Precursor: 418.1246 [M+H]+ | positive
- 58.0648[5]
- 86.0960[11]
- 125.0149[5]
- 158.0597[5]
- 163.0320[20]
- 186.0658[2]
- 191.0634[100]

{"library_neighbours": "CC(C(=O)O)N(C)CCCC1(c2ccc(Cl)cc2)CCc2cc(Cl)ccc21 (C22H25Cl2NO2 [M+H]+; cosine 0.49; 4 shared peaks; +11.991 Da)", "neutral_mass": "417.1181", "candidate_formulas": "C20H23N3O3S2 (-1.8 ppm), C10H24ClF4N7S2 (+3.3 ppm), C20H20FN3O4S (+3.5 ppm), C17H24NO9P (-3.7 ppm), C13H29ClN5O2PS2 (-3.7 ppm); 96 CHNOPSFCl formulas within 5 ppm", "formula": "C20H23N3O3S2", "fragments": "191.0634 C10H11N2S+; 163.0320 C8H7N2S+; 86.0960 C5H12N+; 58.0648 C3H8N+", "smiles": "CN(C)CCCN(C(=O)CS(=O)(=O)c1ccccc1)c1nc2ccccc2s1", "instrument": "Orbitrap ID-X", "collision_energy": "NCE 60%"}
